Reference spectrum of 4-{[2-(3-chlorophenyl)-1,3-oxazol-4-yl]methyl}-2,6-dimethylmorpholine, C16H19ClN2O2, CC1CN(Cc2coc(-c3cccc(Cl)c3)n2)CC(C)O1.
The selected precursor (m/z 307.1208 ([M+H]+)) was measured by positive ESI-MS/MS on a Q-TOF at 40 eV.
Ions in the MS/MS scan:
[101.039, 29]|[102.047, 83]|[128.107, 24] "C7H14NO+"|[137.016, 999]|[164.027, 212] "C9H7ClN+"|[192.022, 50] "C10H7ClNO+"
